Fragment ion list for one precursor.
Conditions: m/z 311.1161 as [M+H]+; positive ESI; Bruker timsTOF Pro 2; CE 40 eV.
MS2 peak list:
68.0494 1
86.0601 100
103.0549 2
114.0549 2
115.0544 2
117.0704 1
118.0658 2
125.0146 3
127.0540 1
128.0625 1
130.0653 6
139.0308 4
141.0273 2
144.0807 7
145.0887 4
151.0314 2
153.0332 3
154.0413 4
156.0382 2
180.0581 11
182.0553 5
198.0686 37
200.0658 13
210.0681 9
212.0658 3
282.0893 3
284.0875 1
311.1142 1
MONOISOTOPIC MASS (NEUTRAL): 310.1084. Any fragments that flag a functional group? 125.0146 = chlorobenzyl. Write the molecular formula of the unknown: C15H19ClN2O3. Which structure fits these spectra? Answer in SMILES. O=C(C1CNCCO1)N1CCOC(c2ccccc2Cl)C1. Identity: 2-(2-chlorophenyl)-4-(morpholine-2-carbonyl)morpholine.
